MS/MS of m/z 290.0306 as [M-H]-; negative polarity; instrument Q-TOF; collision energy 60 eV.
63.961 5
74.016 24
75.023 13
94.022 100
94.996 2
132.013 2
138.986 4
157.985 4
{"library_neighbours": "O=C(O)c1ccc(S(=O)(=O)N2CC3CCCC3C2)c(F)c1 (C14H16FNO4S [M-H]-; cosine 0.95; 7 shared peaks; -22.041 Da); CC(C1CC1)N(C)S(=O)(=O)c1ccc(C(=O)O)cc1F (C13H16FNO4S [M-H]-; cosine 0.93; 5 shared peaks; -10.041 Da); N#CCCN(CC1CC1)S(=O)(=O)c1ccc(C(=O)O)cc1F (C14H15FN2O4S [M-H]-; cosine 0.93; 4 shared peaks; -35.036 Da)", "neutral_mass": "291.0377", "formula": "C11H11F2NO4S", "smiles": "O=C(O)c1ccc(S(=O)(=O)N2CCC(F)C2)cc1F"}
